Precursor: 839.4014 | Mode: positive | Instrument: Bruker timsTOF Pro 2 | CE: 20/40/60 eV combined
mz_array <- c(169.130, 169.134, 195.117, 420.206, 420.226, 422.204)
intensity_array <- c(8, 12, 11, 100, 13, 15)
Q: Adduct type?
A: [2M+H]+
Q: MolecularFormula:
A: C22H30ClN3O3
Q: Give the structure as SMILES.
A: O=C(C1CC1)N1CCC(NC(=O)NCC2(c3ccc(Cl)cc3)CCOCC2)CC1
